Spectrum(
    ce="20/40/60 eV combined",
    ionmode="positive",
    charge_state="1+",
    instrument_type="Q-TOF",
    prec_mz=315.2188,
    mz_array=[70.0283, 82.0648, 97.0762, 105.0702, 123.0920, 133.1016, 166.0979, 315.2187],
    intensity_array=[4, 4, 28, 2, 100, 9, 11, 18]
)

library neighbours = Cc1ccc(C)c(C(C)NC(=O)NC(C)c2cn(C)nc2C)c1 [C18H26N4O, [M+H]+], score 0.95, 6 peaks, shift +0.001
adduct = [M+H]+
candidate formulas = C18H26N4O (+2.7 ppm), C18H34S2 (+4.2 ppm), C13H26F4N4 (+6.9 ppm); 13 CHNOPSFCl formulas within 10 ppm
formula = C18H26N4O
rdbe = 8
smiles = Cc1cc(C)cc(C(C)NC(=O)NC(C)c2cn(C)nc2C)c1
name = 3-[1-(1,3-dimethyl-1H-pyrazol-4-yl)ethyl]-1-[1-(3,5-dimethylphenyl)ethyl]urea
